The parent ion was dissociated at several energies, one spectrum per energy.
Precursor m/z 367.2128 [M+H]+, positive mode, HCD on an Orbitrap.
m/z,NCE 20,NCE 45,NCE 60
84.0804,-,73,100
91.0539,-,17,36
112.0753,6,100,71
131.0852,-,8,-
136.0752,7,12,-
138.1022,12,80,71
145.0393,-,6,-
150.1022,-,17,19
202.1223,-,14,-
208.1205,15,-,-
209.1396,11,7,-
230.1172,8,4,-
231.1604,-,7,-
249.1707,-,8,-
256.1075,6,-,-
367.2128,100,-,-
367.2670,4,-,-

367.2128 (C21H27N4O2+) is most intense at low collision energy but is overtaken by 84.0804 (C5H10N+) at high collision energy.
fragments: 202.1223 C13H16NO+; 150.1022 C8H12N3+; 138.1022 C7H12N3+; 136.0752 C8H10NO+; 112.0753 C6H10NO+; 91.0539 C7H7+; 84.0804 C5H10N+
formula: C21H26N4O2
smiles: Cn1nc2c(c1NC(=O)C1CCCN(C(=O)Cc3ccccc3)C1)CCC2
